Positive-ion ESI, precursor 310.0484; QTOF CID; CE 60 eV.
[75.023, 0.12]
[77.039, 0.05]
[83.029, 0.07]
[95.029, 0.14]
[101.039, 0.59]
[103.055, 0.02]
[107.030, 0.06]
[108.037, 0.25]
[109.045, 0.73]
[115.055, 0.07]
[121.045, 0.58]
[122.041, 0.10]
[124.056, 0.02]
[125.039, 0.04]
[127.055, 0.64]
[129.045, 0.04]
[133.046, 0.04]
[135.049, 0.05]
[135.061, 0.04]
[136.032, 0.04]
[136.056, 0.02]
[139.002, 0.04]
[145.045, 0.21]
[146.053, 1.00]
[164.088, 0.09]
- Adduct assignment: [M+H]+
- Give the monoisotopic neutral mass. 309.0406
- Possible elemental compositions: C13H12FN3OS2 (+1.8 ppm), C8H12F5N3S2 (+6.0 ppm), C15H13ClFNOS (+6.7 ppm), C7H17ClFN3O3S2 (+8.8 ppm); 70 CHNOPSFCl formulas within 10 ppm
- Chemical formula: C13H12FN3OS2
- Formula, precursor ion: C13H13FN3OS2+
- Substructure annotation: amide, thioether, benzene ring, aryl fluoride
- Annotation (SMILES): O=C(NC1CC1)C(Sc1nncs1)c1ccc(F)cc1
